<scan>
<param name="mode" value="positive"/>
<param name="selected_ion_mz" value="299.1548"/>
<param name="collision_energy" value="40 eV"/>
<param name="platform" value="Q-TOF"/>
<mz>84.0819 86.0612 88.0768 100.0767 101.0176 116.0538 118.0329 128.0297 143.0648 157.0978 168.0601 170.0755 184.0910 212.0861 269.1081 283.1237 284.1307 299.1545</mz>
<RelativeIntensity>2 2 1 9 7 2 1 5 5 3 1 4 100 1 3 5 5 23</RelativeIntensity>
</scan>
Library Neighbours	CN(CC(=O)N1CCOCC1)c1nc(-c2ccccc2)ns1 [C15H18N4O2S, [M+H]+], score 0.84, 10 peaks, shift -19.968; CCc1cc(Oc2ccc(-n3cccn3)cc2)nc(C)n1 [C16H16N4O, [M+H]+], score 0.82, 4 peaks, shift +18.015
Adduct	[M+H]+
Formula	C13H22N4O2S
Fragments	284.1307 C12H20N4O2S+; 283.1237 C12H19N4O2S+; 184.0910 C8H14N3S+; 170.0755 C7H12N3S+; 143.0648 C6H11N2S+; 128.0297 C4H6N3S+; 100.0767 C5H10NO+
Diagnostic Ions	100.0767 = methylene-morpholinium
Smiles	O=C(CN(C)c1nc(C(C)(C)C)ns1)N1CCOCC1
Name	2-[(3-tert-butyl-1,2,4-thiadiazol-5-yl)(methyl)amino]-1-(morpholin-4-yl)ethan-1-one
